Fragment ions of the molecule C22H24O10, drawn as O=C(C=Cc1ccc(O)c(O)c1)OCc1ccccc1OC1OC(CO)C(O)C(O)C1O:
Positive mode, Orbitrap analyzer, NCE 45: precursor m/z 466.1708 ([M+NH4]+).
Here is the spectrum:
mz 79.0540 intens 23; mz 107.0489 intens 1000; mz 131.0491 intens 29; mz 133.0647 intens 55; mz 149.0594 intens 30; mz 163.0390 intens 39; mz 193.0501 intens 21
